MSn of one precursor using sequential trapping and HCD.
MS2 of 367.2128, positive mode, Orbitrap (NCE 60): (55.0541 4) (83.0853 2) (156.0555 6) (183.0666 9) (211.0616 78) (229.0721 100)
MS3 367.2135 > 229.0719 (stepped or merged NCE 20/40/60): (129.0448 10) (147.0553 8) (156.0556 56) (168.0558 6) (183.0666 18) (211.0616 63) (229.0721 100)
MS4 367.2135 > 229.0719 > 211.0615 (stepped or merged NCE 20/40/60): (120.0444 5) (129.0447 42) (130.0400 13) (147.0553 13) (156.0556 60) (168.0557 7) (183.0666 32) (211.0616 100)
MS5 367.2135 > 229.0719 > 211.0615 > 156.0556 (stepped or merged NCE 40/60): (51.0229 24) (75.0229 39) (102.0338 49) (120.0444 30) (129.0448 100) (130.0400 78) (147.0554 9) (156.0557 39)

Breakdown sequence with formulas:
C21H27N4O2+ -(C10H18)-> C11H9N4O2+ -(H2O)-> C11H7N4O+ -(C2HNO)-> C9H6N3+
Question: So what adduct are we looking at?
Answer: [M+H]+
Question: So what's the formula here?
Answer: C21H26N4O2
Question: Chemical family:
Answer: Organoheterocyclic compounds > Diazanaphthalenes > Benzodiazines
Question: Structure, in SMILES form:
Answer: CCC(C)OC(=O)c1c(N)n(C2CCCCC2)c2nc3ccccc3nc12
Question: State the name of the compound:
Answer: butan-2-yl 2-amino-1-cyclohexylpyrrolo[3,2-b]quinoxaline-3-carboxylate
